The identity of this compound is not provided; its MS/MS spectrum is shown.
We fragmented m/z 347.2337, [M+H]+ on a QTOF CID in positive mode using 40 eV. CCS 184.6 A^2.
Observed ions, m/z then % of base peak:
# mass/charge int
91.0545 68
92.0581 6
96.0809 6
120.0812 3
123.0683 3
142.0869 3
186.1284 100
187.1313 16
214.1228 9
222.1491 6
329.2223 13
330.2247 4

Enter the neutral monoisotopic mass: 346.2256
PRECURSOR_FORMULA: C20H31N2O3+
Give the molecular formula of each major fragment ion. 329.2223 C20H29N2O2+; 222.1491 C13H20NO2+; 214.1228 C14H16NO+; 186.1284 C13H16N+; 123.0683 C7H9NO+; 120.0812 C8H10N+; 96.0809 C6H10N+; 91.0545 C7H7+
Propose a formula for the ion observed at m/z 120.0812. C8H10N+
Neutral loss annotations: H2O (water) to 329.2223
Anything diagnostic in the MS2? 91.0545 = benzyl/tropylium
Anyone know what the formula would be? C20H30N2O3
rdbe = 7
Functional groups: amide; alcohol; tertiary amine; benzene ring; piperidine
What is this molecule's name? rac-2-(1-benzyl-3-hydroxypiperidin-3-yl)-1-[(3R,5S)-3-hydroxy-5-methylpiperidin-1-yl]ethan-1-one
Structure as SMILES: C1CN(Cc2ccccc2)CC(O)(CC(=O)N2CC(C)CC(O)C2)C1
